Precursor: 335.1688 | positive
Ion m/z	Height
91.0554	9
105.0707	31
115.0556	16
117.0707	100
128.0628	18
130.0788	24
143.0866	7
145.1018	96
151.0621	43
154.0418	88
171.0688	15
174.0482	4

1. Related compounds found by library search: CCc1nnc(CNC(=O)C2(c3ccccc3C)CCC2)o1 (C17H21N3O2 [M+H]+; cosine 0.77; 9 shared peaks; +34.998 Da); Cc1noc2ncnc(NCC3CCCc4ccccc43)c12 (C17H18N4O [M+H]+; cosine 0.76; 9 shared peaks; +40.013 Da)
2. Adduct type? [M+H]+
3. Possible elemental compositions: C17H20F2N4O (+3.0 ppm), C11H22F4N4O3 (-3.8 ppm), C14H24F2N4OS (-7.1 ppm); 36 CHNOPSFCl formulas within 10 ppm
4. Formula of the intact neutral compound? C17H20F2N4O
5. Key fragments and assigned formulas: 174.0482 C6H6F2N3O+; 171.0688 C6H8FN4O+; 154.0418 C6H5FN3O+; 151.0621 C6H7N4O+; 130.0788 C5H9FN3+
6. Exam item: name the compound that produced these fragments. 1-[5-(difluoromethyl)-1-methyl-1H-pyrazol-4-yl]-3-[1-(3-methylphenyl)cyclobutyl]urea
7. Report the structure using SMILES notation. Cc1cccc(C2(NC(=O)Nc3cnn(C)c3C(F)F)CCC2)c1
8. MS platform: Bruker timsTOF Pro 2
9. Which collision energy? 40 eV
10. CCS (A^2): 175.1
